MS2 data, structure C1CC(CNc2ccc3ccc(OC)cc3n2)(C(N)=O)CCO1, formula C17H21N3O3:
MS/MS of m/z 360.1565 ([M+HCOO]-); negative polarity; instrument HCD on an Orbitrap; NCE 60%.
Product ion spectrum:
- Tall: 41.998 [CNO-], 44.998, 128.071 [C6H10NO2-]
- Medium: 126.056 [C6H8NO2-]
